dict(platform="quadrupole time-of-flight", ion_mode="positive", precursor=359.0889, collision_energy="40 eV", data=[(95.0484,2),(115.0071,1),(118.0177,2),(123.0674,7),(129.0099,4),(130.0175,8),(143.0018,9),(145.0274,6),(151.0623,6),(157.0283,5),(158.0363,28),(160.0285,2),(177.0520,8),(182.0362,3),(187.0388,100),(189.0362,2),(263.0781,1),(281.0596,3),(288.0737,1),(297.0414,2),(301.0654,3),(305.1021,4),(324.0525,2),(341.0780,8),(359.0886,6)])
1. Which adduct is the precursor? [M+H]+
2. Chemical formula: C15H14ClF3N4O
3. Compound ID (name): 1-(6-amino-5-chloropyrimidin-4-yl)-5-[3-(trifluoromethyl)phenyl]pyrrolidin-3-ol
4. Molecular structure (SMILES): Nc1ncnc(N2CC(O)CC2c2cccc(C(F)(F)F)c2)c1Cl
